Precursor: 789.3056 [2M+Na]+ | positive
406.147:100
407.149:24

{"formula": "C17H20F3N5O2", "instrument": "Bruker timsTOF Pro 2", "collision_energy": "stepped 20/40/60 eV", "ccs": "258.2"}
